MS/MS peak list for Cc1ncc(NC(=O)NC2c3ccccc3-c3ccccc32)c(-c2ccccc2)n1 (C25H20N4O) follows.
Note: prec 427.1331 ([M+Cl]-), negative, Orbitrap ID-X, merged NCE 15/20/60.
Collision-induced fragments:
strong (>30%): 184.0875 [C11H10N3-] 391.1549 [C25H19N4O-]
medium (5-30%): 182.0721 [C11H8N3-] 206.0601 [C14H8NO-] 367.1167
